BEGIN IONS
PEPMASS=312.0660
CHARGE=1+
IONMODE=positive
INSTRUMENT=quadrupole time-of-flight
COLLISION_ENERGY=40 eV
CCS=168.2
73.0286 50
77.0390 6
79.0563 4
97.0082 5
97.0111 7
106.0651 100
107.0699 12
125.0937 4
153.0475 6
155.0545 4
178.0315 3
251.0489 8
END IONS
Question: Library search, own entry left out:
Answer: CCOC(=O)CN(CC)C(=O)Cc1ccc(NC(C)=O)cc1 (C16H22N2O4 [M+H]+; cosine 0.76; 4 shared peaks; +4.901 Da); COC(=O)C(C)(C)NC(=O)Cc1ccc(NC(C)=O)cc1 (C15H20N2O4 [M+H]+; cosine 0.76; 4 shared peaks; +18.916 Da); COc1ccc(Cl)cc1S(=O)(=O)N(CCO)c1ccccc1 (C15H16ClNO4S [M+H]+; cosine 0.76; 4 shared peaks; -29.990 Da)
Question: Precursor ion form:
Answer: [M+Na]+
Question: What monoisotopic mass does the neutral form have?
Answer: 289.0773
Question: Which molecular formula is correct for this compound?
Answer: C15H15NO3S
Question: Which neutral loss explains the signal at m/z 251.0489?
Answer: CH3NO2
Question: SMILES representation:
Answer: O=C(CCc1cccs1)NC(C(=O)O)c1ccccc1
